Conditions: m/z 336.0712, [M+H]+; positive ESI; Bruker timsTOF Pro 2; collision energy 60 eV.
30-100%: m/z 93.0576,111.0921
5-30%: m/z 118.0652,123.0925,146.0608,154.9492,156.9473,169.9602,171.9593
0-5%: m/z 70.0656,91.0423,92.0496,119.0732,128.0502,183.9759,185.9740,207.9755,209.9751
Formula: C15H18BrN3O
Smiles: Cc1nn(CCC(=O)Nc2ccc(Br)cc2)c(C)c1C
